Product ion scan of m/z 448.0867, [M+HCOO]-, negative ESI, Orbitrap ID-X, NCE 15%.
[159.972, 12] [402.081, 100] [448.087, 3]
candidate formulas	C17H23Cl2N3O2S (-0.8 ppm), C10H22ClF4N5OS2 (-1.4 ppm), C10H20Cl2FN9OS (+3.1 ppm); 97 CHNOPSFCl formulas within 5 ppm
formula	C17H23Cl2N3O2S
fragments	402.081 C17H22Cl2N3O2S-, 159.972 C6H4Cl2N-
neutral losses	CH2O2 (formic acid from the adduct) to 402.081
smiles	O=C(NCC1(N2CCOCC2)CCSCC1)Nc1ccc(Cl)c(Cl)c1
